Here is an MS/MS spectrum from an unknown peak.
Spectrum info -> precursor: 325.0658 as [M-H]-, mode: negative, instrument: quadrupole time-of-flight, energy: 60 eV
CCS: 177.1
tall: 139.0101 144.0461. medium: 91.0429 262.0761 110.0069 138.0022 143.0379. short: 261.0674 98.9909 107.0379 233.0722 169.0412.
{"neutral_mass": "326.0725", "precursor_ion": "C17H13N2O3S-", "fragments": "262.0761 C16H10N2O2-; 144.0461 C9H6NO-; 139.0101 C6H5NOS-; 110.0069 C5H4NS-; 91.0429 C6H5N-", "formula": "C17H14N2O3S", "rdbe": "12", "groups": "amide, benzene ring, pyridine", "smiles": "CS(=O)c1cccc(NC(=O)c2c[nH]c3ccccc3c2=O)c1", "name": "N-(3-methanesulfinylphenyl)-4-oxo-1,4-dihydroquinoline-3-carboxamide"}
